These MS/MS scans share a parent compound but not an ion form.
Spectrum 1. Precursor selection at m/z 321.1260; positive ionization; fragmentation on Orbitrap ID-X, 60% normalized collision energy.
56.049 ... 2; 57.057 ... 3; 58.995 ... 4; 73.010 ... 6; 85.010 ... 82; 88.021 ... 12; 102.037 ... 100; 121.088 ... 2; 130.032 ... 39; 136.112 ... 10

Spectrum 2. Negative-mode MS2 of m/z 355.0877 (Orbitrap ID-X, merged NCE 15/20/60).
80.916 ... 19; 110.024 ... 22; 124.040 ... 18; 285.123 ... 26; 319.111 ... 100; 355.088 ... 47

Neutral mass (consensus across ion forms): 320.1187 from 321.1260 as [M+H]+; 320.1183 from 355.0877 as [M+Cl]-
1. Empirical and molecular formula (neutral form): C16H20N2O3S
2. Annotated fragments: from the [M+H]+ precursor, 136.112 C9H14N+; 130.032 C5H8NOS+; 102.037 C4H8NS+; 88.021 C3H6NS+; 85.010 C4H5S+
3. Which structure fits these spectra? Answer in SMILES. Cc1cc(C)c(NC(=O)CN2C(=O)CSC(C)C2=O)c(C)c1
